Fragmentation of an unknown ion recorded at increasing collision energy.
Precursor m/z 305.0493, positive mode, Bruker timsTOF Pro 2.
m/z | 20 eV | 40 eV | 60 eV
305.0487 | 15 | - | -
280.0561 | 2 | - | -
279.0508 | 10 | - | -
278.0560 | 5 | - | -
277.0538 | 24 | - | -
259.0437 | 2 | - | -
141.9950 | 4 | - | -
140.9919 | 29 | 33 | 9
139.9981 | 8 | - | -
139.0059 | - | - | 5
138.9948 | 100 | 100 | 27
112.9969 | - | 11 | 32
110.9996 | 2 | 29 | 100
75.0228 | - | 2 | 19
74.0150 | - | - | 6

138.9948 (C7H4ClO+) rules the low-energy spectrum, and 110.9996 (C6H4Cl+) rules the high-energy one.
{"adduct": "[M+H]+", "formula": "C15H10ClFN2O2", "smiles": "Fc1cccc2c1NC(=O)CN2C(=O)c1ccc(Cl)cc1"}
